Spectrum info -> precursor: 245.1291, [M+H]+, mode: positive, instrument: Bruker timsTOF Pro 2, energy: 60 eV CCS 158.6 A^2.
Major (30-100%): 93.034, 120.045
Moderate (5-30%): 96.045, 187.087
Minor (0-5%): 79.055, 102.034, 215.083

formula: C14H16N2O2
fragments: 215.083 C12H11N2O2+; 187.087 C11H11N2O+; 120.045 C7H6NO+; 93.034 C6H5O+
name: 6-(butan-2-yl)-2-(3-hydroxyphenyl)-3,4-dihydropyrimidin-4-one
smiles: C(C)C(C)c1cc(=O)[nH]c(-c2cccc(O)c2)n1
